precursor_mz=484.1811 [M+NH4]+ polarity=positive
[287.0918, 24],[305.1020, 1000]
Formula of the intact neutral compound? C22H26O11
Major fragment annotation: 305.1020 C16H17O6+
Report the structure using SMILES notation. CC(C)(OC1OC(CO)C(O)C(O)C1O)C(O)COc1c2ccoc2cc2oc(=O)ccc12
Reported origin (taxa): Prangos pabularia
Instrument: Orbitrap ID-X
Which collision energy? 15% (normalized)
